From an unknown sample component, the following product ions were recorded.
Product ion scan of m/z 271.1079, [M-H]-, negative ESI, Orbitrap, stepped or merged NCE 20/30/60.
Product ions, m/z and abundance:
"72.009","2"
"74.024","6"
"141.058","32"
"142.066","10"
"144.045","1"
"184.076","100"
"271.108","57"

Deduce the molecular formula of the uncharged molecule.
C15H16N2O3
Structure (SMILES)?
CC(=O)c1ccc2cc(NCC(N)C(=O)O)ccc2c1
Name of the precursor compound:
L-ANAP
